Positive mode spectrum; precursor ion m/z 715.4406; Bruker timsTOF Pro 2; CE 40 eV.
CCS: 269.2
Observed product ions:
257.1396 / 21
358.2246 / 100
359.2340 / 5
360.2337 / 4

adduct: [2M+H]+
formula: C19H27N5O2
smiles: C1CN(C(=O)c2n[nH]c3ccc(C)cc23)CCN1CC(=O)N(CC)CC
